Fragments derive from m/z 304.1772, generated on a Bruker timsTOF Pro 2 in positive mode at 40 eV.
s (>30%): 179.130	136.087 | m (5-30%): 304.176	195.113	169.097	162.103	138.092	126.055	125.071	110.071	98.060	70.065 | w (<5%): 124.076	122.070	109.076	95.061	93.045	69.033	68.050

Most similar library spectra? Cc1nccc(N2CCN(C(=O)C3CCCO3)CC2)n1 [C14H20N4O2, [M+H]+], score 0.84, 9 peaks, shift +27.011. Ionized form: [M+H]+. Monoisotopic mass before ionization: 303.1695. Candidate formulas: C15H21N5O2 (+1.3 ppm), C15H29NOS2 (+2.9 ppm), C10H22ClN9 (+4.1 ppm), C14H26ClN3O2 (-4.7 ppm); 14 CHNOPSFCl formulas within 10 ppm. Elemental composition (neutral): C15H21N5O2. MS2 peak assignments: 195.113 C10H15N2O2+; 179.130 C9H15N4+; 138.092 C8H12NO+; 136.087 C7H10N3+; 98.060 C5H8NO+. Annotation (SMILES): C1(=O)C(C(=O)N2CCN(c3ccnc(C)n3)CC2)CCN1C.
